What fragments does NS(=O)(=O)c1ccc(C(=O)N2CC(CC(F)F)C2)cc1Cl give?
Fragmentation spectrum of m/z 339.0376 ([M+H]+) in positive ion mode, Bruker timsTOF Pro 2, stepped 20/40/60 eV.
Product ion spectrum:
90.0347 32
99.0006 93
108.9846 143
126.0111 34
126.9954 63
154.0060 144 C7H5ClNO+
154.9899 240
155.0041 31
168.0218 93
172.9465 41
217.9681 509 C7H5ClNO3S+
339.0383 999 C12H14ClF2N2O3S+
CCS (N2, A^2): 177.0
